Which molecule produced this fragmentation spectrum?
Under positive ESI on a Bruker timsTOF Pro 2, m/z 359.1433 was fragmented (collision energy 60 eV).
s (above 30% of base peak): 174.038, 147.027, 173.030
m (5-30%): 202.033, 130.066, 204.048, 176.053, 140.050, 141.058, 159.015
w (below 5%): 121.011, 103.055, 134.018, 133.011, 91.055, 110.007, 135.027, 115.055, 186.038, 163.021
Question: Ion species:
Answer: [M+H]+
Question: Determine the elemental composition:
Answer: C19H22N2O3S
Question: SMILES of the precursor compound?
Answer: Cc1nc(-c2ccsc2)ccc1C(=O)N1CCCC(CCC(=O)O)C1
